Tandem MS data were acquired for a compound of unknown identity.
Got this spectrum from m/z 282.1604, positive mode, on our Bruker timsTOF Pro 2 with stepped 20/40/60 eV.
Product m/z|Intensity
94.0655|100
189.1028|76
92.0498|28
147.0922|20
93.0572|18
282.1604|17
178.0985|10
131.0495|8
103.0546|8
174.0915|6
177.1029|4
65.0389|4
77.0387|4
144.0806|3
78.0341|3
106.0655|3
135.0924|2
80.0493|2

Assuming [M+H]+, subtracting the adduct gives 282.1604 - 1.0073 = 281.1531 Da for the neutral.
Even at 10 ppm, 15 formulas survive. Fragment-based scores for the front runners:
C17H19N3O +1.1 ppm, 100%
C14H20FN3O2 -3.0 ppm, 100%
C15H24NO2P -4.8 ppm, 93%
C10H16FN9 +6.6 ppm, 97%
Tied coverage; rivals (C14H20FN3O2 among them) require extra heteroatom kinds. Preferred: C17H19N3O, +1.1 ppm, RDBE 10.
What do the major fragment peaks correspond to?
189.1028 C11H13N2O+, loss of C6H7N
178.0985 C9H12N3O+, loss of C8H8
147.0922 C9H11N2+, loss of C8H9NO
131.0495 C9H7O+, loss of C8H13N3
94.0655 C6H8N+, loss of C11H12N2O
93.0572 C6H7N+, loss of C11H13N2O
92.0498 C6H6N+, loss of C11H14N2O
Parts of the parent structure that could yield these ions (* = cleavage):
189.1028 *N1CCNC(=O)CC1c1ccccc1
178.0985 *C(=O)NCCN(*)Cc1cccnc1
131.0495 *C(=O)CC(*)c1ccccc1
94.0655 *Cc1cccnc1
Structure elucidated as O=C1CC(c2ccccc2)N(Cc2cccnc2)CCN1; its formula is C17H19N3O.
